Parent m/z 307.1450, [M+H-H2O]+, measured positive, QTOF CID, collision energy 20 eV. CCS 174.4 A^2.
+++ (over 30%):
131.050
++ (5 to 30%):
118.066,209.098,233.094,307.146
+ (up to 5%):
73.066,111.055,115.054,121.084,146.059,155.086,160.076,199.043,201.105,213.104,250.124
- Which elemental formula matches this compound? C19H20N2O3
- What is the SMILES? CN(Cc1cc2ccccc2o1)C(=O)NCc1ccccc1CO
